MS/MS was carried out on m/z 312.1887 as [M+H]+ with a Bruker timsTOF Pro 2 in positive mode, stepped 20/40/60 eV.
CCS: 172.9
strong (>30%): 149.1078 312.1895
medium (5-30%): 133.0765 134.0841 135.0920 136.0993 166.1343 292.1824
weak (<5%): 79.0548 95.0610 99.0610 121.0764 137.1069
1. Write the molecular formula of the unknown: C16H23F2N3O
2. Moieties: amide; imidazole
3. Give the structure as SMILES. Cc1cn2c(n1)C(CNC(=O)C1CCCC(F)(F)C1)CCC2
4. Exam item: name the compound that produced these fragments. 3,3-difluoro-N-({2-methyl-5H,6H,7H,8H-imidazo[1,2-a]pyridin-8-yl}methyl)cyclohexane-1-carboxamide
